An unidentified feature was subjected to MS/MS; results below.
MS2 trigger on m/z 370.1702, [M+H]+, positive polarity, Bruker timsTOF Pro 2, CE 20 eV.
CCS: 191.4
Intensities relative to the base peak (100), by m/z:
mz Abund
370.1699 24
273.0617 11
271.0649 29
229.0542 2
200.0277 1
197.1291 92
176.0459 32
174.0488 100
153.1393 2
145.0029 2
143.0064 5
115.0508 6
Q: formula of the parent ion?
C18H26ClFN3O2+
Which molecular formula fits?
C18H25ClFN3O2
Structural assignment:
CN(Cc1c(F)cccc1Cl)C(=O)NCCC(=O)NC1CCCCC1
